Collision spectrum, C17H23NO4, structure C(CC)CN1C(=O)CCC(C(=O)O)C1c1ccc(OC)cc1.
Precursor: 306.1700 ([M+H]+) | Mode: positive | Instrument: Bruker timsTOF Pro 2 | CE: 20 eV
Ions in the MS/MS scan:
173.060 ... 100% = C11H9O2+, 288.160 ... 80% = C17H22NO3+, 215.071 ... 77% = C13H11O3+, 306.170 ... 66% = C17H24NO4+, 262.180 ... 54% = C16H24NO2+, 147.081 ... 34% = C10H11O+, 74.097 ... 17% = C4H12N+, 121.065 ... 7% = C8H9O+, 246.150 ... 5% = C15H20NO2+, 260.164 ... 5% = C16H22NO2+, 163.112 ... 5% = C11H15O+, 233.081 ... 3% = C13H13O4+, 189.091 ... 2% = C12H13O2+
